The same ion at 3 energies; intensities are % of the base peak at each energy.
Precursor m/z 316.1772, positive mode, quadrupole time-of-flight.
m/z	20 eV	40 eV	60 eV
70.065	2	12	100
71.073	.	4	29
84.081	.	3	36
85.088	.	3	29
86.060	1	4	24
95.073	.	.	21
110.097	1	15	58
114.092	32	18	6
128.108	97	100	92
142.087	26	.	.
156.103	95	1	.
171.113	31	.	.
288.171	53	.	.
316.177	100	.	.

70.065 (C4H8N+) becomes the base peak at high energy, while 316.177 (C16H22N5O2+) holds that role at low energy.
Note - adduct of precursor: [M+H]+. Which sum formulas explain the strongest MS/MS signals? 156.103 C8H14NO2+; 142.087 C7H12NO2+; 128.108 C7H14NO+; 114.092 C6H12NO+; 110.097 C7H12N+; 95.073 C6H9N+; 86.060 C4H8NO+; 85.088 C5H11N+. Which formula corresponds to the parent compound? C16H21N5O2. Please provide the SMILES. Cc1ccc(-c2nnn(CC(=O)N3CC(C)OC(C)C3)n2)cc1.
